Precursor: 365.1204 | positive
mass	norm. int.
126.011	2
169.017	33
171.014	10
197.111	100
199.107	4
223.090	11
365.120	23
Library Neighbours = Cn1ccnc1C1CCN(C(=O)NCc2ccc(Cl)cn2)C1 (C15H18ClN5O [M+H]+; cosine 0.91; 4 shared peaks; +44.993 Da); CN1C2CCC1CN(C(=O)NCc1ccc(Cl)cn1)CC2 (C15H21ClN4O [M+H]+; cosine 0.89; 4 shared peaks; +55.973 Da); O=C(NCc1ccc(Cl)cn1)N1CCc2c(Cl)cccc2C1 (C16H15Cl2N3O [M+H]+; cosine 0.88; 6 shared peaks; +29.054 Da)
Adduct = [M+H]+
Candidate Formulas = C12H24ClF2N2O4P (+0.3 ppm), C20H14F2N4O (-1.2 ppm), C17H21ClN4OS (+1.8 ppm), C17H23F3OS2 (-3.1 ppm), C13H27Cl2FN2O2S (-6.3 ppm); 121 CHNOPSFCl formulas within 10 ppm
Formula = C17H21ClN4OS
Fragments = 223.090 C11H15N2OS+, 197.111 C10H17N2S+, 169.017 C7H6ClN2O+
Smiles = C1CC(c2nc(CC)cs2)CN(C(=O)NCc2ccc(Cl)cn2)C1
Instrument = Bruker timsTOF Pro 2
Collision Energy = 20 eV
Ccs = 180.8
